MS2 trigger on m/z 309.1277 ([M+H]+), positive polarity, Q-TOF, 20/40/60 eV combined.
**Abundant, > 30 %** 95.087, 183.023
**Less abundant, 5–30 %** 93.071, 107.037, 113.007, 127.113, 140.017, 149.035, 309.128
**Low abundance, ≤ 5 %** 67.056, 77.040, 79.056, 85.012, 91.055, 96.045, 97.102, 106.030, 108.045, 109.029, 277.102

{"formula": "C15H20N2O3S", "smiles": "COCC1(CSc2nnc(-c3ccoc3C)o2)CCCC1", "name": "2-({[1-(methoxymethyl)cyclopentyl]methyl}sulfanyl)-5-(2-methylfuran-3-yl)-1,3,4-oxadiazole"}
